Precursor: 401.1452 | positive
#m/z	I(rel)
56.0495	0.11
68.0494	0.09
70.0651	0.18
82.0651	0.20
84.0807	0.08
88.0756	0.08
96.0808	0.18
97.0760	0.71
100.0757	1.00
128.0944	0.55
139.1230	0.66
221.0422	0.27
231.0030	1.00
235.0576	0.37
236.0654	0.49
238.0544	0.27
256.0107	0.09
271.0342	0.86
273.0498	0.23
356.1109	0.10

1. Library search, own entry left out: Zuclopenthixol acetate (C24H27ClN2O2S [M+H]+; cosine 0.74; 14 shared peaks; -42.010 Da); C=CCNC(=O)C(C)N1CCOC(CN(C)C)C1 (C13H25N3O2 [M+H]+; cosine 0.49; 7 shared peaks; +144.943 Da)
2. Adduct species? [M+H]+
3. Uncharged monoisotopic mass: 400.1376
4. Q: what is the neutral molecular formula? C22H25ClN2OS
5. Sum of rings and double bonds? 11
6. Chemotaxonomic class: 1-benzothiopyrans
7. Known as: Zuclopenthixol
8. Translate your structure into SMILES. OCCN1CCN(CCC=C2c3ccccc3Sc3ccc(Cl)cc32)CC1
9. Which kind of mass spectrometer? Orbitrap ID-X
10. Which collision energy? 45% (normalized)
